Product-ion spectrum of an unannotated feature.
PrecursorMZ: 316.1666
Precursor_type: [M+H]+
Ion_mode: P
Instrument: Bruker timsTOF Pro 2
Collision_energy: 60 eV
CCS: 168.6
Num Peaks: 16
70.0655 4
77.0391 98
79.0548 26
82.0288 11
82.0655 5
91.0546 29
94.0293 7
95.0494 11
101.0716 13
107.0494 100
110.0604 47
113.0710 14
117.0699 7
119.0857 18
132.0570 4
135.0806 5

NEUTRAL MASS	315.1583
PRECURSOR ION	C17H22N3O3+
DIAGNOSTIC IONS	91.0546 = benzyl/tropylium, 77.0391 = phenyl
FORMULA	C17H21N3O3
SMILES	C(=O)(NCCc1cc(C)no1)N1Cc2ccccc2OCC1C
